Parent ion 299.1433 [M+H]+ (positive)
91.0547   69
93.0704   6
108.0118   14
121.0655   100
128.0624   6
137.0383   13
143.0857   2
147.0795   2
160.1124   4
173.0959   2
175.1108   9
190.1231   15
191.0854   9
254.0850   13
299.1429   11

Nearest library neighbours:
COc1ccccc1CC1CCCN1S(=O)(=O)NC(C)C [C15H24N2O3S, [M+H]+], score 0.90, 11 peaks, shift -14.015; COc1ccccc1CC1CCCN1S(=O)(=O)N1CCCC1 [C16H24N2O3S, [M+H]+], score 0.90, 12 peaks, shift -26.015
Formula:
C14H22N2O3S
Fragmentation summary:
254.0850 C12H16NO3S+; 191.0854 C7H15N2O2S+; 190.1231 C12H16NO+; 175.1108 C12H15O+; 121.0655 C8H9O+; 108.0118 C2H6NO2S+; 93.0704 C7H9+; 91.0547 C7H7+
Which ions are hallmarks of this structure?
91.0547 = benzyl/tropylium
SMILES:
COc1ccccc1CC1CCCN1S(=O)(=O)N(C)C
Instrument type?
Bruker timsTOF Pro 2
CE:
20/40/60 eV combined
Collision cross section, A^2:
159.1
